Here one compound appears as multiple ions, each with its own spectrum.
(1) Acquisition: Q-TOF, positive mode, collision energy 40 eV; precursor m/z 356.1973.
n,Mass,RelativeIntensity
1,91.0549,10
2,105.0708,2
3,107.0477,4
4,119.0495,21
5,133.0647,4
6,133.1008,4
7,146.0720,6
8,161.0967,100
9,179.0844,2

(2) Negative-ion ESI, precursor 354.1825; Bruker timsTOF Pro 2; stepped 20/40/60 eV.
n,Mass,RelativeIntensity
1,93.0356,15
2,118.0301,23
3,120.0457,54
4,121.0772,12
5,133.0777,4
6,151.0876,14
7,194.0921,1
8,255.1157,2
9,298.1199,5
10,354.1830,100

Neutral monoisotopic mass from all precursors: 355.1900 from 356.1973 as [M+H]+; 355.1898 from 354.1825 as [M-H]-.
formula: C20H25N3O3
fragments: from the [M+H]+ precursor, 161.0967 C11H13O+; 146.0720 C8H8N3+; 133.0647 C9H9O+; 119.0495 C8H7O+; 91.0549 C7H7+
smiles: CC1(C)CC(NC(=O)c2c[nH]nc2C2CCOCC2)c2ccccc2O1
